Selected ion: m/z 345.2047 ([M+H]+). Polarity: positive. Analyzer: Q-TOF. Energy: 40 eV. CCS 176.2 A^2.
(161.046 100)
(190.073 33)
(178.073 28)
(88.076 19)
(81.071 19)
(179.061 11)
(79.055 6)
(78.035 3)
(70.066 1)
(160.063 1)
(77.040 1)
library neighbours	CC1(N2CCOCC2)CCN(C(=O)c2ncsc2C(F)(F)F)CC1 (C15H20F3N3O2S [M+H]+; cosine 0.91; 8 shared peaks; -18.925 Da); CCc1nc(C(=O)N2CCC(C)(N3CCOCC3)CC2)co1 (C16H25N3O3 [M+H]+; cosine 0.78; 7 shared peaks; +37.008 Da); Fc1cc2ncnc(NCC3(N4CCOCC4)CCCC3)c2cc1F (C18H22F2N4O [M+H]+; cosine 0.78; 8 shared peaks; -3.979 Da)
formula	C17H24N6O2
fragments	190.073 C8H8N5O+; 178.073 C7H8N5O+; 161.046 C7H5N4O+; 88.076 C4H10NO+; 81.071 C6H9+; 79.055 C6H7+; 78.035 C5H4N+
smiles	Cn1nnc2c(C(=O)N3CCC(C)(N4CCOCC4)CC3)ccnc21
